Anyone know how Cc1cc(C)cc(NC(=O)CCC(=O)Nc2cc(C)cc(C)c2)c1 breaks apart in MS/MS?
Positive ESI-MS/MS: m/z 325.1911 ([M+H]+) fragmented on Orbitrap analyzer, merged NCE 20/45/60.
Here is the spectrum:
* 55.0178 = 0.11 (C3H3O+)
* 79.0541 = 0.03
* 105.0697 = 0.18 (C8H9+)
* 120.0806 = 0.10 (C8H10N+)
* 122.0963 = 0.16 (C8H12N+)
* 123.0803 = 0.08
* 133.0759 = 0.03
* 134.0963 = 0.03 (C9H12N+)
* 144.0807 = 0.06 (C10H10N+)
* 148.0756 = 0.15 (C9H10NO+)
* 148.1119 = 0.03 (C10H14N+)
* 158.0963 = 0.06 (C11H12N+)
* 176.1070 = 0.16 (C11H14NO+)
* 204.1019 = 1.00 (C12H14NO2+)
* 307.1807 = 0.02 (C20H23N2O+)
* 325.1913 = 0.31 (C20H25N2O2+)
